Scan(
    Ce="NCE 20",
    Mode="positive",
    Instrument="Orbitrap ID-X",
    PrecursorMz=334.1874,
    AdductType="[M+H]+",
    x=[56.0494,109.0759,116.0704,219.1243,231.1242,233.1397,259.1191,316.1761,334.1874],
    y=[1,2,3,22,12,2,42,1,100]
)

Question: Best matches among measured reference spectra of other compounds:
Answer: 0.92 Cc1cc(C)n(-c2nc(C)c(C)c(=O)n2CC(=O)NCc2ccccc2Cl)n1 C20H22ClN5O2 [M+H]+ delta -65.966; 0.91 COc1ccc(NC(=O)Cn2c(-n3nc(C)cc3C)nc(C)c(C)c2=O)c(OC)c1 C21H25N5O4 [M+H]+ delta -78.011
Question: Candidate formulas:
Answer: C16H23N5O3 (+0.1 ppm), C14H25F2N5S (+0.8 ppm), C11H26F3N5OS (-2.7 ppm), C13H24FN5O4 (-3.3 ppm); 13 CHNOPSFCl formulas within 5 ppm
Question: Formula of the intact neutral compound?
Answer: C16H23N5O3
Question: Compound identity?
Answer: 2-(2-(3,5-dimethyl-1H-pyrazol-1-yl)-4-ethyl-6-oxopyrimidin-1(6H)-yl)-N-(2-methoxyethyl)acetamide
Question: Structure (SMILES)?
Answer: C(=O)(Cn1c(-n2nc(C)cc2C)nc(CC)cc1=O)NCCOC
